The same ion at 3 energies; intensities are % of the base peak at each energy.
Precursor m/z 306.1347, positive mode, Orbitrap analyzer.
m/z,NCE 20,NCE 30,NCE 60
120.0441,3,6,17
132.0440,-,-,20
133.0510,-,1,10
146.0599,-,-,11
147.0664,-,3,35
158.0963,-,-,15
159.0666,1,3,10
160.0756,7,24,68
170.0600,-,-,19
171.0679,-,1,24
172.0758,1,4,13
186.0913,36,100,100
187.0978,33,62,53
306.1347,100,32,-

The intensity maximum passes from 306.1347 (C17H16N5O+) at low energy to 186.0913 (C12H12NO+) at high energy.
Question: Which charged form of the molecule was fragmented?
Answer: [M+H]+
Question: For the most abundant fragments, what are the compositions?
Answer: 187.0978 C10H11N4+; 186.0913 C12H12NO+; 172.0758 C11H10NO+; 171.0679 C11H9NO+; 170.0600 C11H8NO+; 160.0756 C10H10NO+; 158.0963 C11H12N+; 147.0664 C7H7N4+
Question: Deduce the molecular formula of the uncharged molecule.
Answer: C17H15N5O
Question: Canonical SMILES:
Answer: N#Cc1nccnc1N1CCCC(c2nc3ccccc3o2)C1
